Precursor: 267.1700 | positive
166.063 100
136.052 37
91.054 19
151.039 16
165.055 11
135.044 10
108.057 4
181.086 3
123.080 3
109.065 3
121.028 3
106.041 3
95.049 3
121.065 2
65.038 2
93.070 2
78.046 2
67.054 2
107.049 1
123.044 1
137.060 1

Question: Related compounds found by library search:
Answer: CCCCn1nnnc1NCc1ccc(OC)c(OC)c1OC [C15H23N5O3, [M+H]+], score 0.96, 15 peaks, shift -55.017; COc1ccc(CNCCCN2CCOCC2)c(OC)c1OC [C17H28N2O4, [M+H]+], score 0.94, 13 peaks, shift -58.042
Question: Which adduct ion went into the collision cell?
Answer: [M+H]+
Question: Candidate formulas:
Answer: C12H24F2N2S (-0.4 ppm), C14H22N2O3 (-1.2 ppm), C8H23N6O2P (+2.7 ppm), C7H22N8OS (-3.8 ppm), C7H19FN8O2 (+4.6 ppm); 6 CHNOPSFCl formulas within 5 ppm
Question: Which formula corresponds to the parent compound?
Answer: C14H22N2O3
Question: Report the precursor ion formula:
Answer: C14H23N2O3+
Question: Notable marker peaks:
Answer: 91.054 = benzyl/tropylium
Question: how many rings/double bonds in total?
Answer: 5
Question: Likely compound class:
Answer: Benzenoids > Benzene and substituted derivatives > Phenylmethylamines
Question: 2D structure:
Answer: COc1ccc(CN2CCNCC2)c(OC)c1OC
Question: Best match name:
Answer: Trimetazidine
Question: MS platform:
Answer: Orbitrap ID-X
Question: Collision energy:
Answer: NCE 60
